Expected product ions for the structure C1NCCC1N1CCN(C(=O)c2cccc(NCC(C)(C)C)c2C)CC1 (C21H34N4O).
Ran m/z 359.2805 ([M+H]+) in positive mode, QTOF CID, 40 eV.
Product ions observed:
[106.066,7%] "C7H8N+"|[108.081,4%] "C7H10N+"|[120.082,12%] "C8H10N+"|[159.118,2%] "C12H15+"|[161.120,3%] "C11H15N+"|[176.145,32%] "C12H18N+"|[204.139,100%] "C13H18NO+"
Collision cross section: 204.3
